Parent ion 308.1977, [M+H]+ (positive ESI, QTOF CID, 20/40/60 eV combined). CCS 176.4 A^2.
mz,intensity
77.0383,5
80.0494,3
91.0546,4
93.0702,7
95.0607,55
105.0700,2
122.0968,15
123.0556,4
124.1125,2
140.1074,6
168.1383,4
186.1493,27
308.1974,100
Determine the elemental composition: C16H25N3O3
What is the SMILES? CCOC1CC(O)C12CCN(C(=O)Cc1cc(C)[nH]n1)CC2
